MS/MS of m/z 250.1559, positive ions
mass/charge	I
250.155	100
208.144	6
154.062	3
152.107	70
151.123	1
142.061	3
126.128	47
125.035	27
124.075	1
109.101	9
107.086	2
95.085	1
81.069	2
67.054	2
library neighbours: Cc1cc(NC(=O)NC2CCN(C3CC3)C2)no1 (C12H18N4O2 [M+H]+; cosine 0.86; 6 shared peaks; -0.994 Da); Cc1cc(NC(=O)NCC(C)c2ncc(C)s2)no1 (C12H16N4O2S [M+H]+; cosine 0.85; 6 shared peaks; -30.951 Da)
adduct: [M+H]+
candidate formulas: C13H19N3O2 (+3.6 ppm), C12H24ClNO2 (-3.7 ppm), C8H20ClN7 (+7.0 ppm), C10H23N3O2S (-9.9 ppm); 6 CHNOPSFCl formulas within 10 ppm
formula: C13H19N3O2
smiles: o1nc(NC(=O)N2CCC3(CCC3)CC2)cc1C
name: N-(5-methyl-1,2-oxazol-3-yl)-7-azaspiro[3.5]nonane-7-carboxamide
instrument: Bruker timsTOF Pro 2
collision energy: 20 eV
ccs: 158.0
